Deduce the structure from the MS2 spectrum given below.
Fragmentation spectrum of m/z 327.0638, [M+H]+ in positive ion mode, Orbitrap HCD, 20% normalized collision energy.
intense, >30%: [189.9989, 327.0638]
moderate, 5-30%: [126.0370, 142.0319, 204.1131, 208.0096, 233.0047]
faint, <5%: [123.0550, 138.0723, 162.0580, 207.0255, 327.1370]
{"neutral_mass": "326.0570", "precursor_ion": "C11H17F2N2O3S2+", "fragments": "233.0047 C7H9N2O3S2+, 207.0255 C6H11N2O2S2+, 189.9989 C6H8NO2S2+, 138.0723 C5H10F2NO+, 126.0370 C6H8NS+", "formula": "C11H16F2N2O3S2", "rdbe": "4", "groups": "amide, sulfonamide, thiazole", "smiles": "Cc1ncsc1CCS(=O)(=O)NC(=O)C(C)C(C)(F)F"}
